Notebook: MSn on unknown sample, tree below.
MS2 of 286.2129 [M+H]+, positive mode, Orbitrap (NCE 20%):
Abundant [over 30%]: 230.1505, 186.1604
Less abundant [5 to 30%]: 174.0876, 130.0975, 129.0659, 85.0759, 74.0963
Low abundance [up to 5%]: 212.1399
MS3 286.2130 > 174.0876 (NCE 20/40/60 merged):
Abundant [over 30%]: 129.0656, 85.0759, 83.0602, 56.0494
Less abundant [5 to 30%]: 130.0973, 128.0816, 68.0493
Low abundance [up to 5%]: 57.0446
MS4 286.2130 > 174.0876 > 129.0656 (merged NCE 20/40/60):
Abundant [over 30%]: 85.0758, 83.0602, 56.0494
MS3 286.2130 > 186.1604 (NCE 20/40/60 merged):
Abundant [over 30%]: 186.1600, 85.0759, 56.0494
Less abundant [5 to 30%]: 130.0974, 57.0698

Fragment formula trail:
C14H28N3O3+ -(C8H16)-> C6H12N3O3+ -(CH3NO)-> C5H9N2O2+
C14H28N3O3+ -(C5H8O2)-> C9H20N3O+
1. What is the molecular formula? C14H27N3O3
2. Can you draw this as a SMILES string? CC(C)(C)NC(=O)C1CN(C(=O)OC(C)(C)C)CCN1
